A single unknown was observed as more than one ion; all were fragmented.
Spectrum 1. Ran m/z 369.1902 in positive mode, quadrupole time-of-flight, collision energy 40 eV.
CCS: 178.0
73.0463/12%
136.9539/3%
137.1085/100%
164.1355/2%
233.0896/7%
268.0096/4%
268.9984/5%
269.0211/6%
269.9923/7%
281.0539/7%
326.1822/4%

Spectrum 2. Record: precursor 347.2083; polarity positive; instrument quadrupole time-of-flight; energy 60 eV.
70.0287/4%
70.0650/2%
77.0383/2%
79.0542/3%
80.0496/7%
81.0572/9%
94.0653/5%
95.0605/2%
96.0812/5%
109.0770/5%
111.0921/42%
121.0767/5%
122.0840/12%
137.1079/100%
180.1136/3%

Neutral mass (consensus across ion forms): 346.2010 from 369.1902 as [M+Na]+; 346.2010 from 347.2083 as [M+H]+
1. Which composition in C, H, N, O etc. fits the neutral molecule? C18H26N4O3
2. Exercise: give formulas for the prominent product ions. from the [M+Na]+ precursor, 233.0896 C10H14N2NaO3+, 137.1085 C8H13N2+
3. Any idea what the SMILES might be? Cc1c(C(C)NC(=O)NCCOc2cccc(OC)c2)c(C)nn1C
